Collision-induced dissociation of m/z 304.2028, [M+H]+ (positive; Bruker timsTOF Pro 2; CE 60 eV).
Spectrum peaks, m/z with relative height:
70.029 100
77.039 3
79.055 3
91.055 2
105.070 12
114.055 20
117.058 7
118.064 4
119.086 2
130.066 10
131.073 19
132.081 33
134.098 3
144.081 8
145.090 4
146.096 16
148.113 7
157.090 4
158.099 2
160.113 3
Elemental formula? C17H25N3O2. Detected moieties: aniline nitrogen; urea; benzene ring; piperazine; morpholine. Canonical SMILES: Cc1cc(C)cc(N2CCN(C(=O)N3CCOCC3)CC2)c1.
